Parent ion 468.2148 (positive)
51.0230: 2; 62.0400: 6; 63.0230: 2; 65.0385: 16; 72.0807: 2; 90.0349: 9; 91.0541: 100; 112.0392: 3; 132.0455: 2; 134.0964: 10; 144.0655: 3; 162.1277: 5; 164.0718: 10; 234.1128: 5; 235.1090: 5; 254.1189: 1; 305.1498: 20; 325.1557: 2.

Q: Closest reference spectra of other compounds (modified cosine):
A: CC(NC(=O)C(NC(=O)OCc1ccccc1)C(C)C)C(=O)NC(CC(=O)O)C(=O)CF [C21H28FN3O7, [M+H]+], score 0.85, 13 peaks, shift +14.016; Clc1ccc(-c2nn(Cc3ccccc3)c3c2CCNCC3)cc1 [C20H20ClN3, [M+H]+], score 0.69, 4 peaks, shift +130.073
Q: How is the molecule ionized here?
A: [M+H]+
Q: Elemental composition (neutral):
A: C22H30FN3O7
Q: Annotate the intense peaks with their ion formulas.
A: 305.1498 C16H21N2O4+, 234.1128 C13H16NO3+, 164.0718 C6H11FNO3+, 162.1277 C11H16N+, 91.0541 C7H7+, 90.0349 C3H5FNO+, 65.0385 C5H5+, 62.0400 C2H5FN+
Q: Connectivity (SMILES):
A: COC(=O)CC(NC(=O)C(C)NC(=O)C(NC(=O)OCc1ccccc1)C(C)C)C(=O)CF
Q: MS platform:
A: Orbitrap ID-X, MSn scans merged into one pseudo-MS2
Q: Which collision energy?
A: NCE 15/20/40/60 merged
